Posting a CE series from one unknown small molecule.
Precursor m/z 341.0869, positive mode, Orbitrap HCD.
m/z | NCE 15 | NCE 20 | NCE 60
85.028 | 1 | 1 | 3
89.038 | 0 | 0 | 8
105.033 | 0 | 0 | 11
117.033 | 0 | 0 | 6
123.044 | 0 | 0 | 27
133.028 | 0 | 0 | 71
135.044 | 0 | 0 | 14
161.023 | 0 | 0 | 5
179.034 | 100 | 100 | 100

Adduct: [M+H]+. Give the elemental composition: C15H16O9. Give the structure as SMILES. O=c1ccc2ccc(O)c(OC3OC(CO)C(O)C(O)C3O)c2o1. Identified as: Daphnetin-8-glucoside.
